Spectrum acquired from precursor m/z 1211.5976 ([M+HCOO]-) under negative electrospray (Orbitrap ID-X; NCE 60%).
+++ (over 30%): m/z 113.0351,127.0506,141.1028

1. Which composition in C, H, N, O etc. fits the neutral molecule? C56H78N16O12
2. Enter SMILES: CCNC(=O)C1CCCN1C(=O)C(CCCN=C(N)N)NC(=O)C(CC(C)C)NC(=O)C(C)NC(=O)C(Cc1ccc(O)cc1)NC(=O)C(CO)NC(=O)C(Cc1c[nH]c2ccccc12)NC(=O)C(Cc1cnc[nH]1)NC(=O)C1CCC(=O)N1
3. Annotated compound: Alarelin
